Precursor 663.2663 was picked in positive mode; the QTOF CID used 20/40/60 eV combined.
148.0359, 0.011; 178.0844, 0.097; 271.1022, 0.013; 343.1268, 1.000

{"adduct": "[2M+Na]+", "formula": "C16H20N2O5", "fragments": "343.1268 C16H20N2NaO5+, 178.0844 C8H13NNaO2+", "smiles": "C(N)(=O)c1cccc(C(=O)N(CCC(=O)O)CC2CCCO2)c1"}
